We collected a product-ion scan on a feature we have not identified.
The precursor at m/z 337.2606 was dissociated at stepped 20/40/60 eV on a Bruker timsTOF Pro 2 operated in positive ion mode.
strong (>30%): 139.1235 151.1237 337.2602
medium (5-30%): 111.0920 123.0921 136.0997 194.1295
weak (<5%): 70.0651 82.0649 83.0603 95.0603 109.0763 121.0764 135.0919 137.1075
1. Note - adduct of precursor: [M+H]+
2. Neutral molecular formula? C18H32N4O2
3. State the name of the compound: 1-[(3,5-diethyl-1-methyl-1H-pyrazol-4-yl)methyl]-3-(3-methoxy-2,2,4-trimethylcyclobutyl)urea
4. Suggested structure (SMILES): CCc1nn(C)c(CC)c1CNC(=O)NC1C(C)C(OC)C1(C)C
